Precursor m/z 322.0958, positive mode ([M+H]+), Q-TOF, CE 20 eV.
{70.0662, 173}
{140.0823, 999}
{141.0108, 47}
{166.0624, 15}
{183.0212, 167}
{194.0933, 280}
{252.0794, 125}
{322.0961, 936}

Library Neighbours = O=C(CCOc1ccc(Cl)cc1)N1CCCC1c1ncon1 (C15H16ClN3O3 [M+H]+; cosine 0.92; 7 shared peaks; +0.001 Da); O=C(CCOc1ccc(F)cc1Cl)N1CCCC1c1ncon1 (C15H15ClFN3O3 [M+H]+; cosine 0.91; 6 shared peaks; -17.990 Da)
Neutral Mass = 321.0880
Formula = C15H16ClN3O3
Fragments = 252.0794 C13H15ClNO2+; 194.0933 C9H12N3O2+; 183.0212 C9H8ClO2+; 140.0823 C6H10N3O+; 70.0662 C4H8N+
Groups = amide; benzene ring; pyrrolidine; aryl chloride
Smiles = C(CC(=O)N1CCCC1c1ncon1)Oc1cccc(Cl)c1
